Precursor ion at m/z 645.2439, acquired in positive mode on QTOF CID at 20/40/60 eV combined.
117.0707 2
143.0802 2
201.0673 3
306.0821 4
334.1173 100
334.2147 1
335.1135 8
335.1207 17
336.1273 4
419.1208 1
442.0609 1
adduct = [2M+Na]+
formula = C17H17N3O3
fragments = 334.1173 C17H17N3NaO3+
smiles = O=C(O)c1ccn(-c2cccc(CNC(=O)C3CC34CC4)c2)n1
